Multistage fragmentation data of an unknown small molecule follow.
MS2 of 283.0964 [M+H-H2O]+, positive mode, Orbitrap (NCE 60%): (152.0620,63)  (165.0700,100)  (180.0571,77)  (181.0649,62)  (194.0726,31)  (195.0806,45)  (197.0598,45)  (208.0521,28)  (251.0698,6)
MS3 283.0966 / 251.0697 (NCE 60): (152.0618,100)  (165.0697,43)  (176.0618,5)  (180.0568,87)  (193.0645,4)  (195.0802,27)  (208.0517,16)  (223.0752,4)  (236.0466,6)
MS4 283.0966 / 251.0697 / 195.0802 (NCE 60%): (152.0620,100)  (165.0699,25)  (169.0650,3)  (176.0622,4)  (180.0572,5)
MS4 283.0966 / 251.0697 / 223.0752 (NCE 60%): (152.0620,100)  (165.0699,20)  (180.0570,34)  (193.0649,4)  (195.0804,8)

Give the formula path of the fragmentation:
C17H15O4+, minus CH4O gives C16H11O3+, minus C2O2 gives C14H11O+
C17H15O4+, minus CH4O gives C16H11O3+, minus CO gives C15H11O2+
Question: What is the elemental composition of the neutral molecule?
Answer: C17H16O5
Question: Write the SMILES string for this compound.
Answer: COc1cccc(C(O)C2OC(=O)c3ccccc32)c1OC
